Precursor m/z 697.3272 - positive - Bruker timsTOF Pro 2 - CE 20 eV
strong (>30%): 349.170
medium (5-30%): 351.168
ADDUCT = [2M+H]+
NEUTRAL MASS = 348.1620
FORMULA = C17H24N4O2S
PRECURSOR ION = C34H49N8O4S2+
FRAGMENTS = 349.170 C17H25N4O2S+
RDBE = 8
